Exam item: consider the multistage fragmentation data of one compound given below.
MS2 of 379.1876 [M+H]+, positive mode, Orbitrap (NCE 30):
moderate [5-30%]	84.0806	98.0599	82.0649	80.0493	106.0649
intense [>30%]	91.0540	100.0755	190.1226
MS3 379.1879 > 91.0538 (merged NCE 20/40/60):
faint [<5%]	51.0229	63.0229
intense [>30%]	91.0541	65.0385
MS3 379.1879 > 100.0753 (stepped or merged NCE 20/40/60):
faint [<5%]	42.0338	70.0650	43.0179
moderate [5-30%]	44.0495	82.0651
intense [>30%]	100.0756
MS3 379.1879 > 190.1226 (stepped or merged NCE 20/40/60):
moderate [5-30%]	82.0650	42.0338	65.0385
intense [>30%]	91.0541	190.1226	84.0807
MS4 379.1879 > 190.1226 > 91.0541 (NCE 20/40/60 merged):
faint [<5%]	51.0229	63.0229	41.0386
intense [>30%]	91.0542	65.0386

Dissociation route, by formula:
C20H23N6O2+ -(C13H16N6O2)-> C7H7+
C20H23N6O2+ -(C15H13N5O)-> C5H10NO+
C20H23N6O2+ -(C8H7N5O)-> C12H16NO+ -(C5H9NO)-> C7H7+
Which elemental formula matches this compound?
C20H22N6O2
Elucidated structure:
O=C(CN1CCC(OCc2ccccc2)C1)Nc1cccc(-c2nn[nH]n2)c1
Putative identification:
2-[3-(benzyloxy)pyrrolidin-1-yl]-N-[3-(2H-1,2,3,4-tetrazol-5-yl)phenyl]acetamide
